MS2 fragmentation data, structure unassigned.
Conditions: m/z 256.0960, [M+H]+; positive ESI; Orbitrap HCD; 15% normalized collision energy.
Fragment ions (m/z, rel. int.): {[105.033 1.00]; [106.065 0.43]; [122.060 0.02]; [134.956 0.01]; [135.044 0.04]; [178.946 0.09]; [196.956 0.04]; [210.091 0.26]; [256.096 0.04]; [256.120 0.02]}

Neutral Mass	255.0895
Precursor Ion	C15H14NO3+
Fragments	210.091 C14H12NO+; 135.044 C8H7O2+; 106.065 C7H8N+; 105.033 C7H5O+
Neutral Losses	CH2O2 (formic acid (or H2O + CO)) to 210.091
Diagnostic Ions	105.033 = benzoyl
Formula	C15H13NO3
Rdbe	10
Class	Benzenoids > Benzene and substituted derivatives > Benzoic acids and derivatives
Groups	carboxylic acid; amide; benzene ring
Smiles	O=C(NC(C(=O)O)c1ccccc1)c1ccccc1
Name	2-Benzamido-2-phenylacetic acid
